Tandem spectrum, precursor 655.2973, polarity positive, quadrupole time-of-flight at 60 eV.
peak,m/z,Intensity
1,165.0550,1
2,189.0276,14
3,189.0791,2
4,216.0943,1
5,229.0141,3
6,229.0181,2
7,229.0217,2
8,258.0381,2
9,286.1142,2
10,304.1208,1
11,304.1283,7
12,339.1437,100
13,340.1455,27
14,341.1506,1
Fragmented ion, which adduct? [2M+Na]+
Based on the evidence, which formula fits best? C16H20N4O3
Looking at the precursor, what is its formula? C32H40N8NaO6+
Major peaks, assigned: 339.1437 C16H20N4NaO3+
Inferred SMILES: COC1CC(c2ncn[nH]2)N(C(=O)CCOc2ccccc2)C1
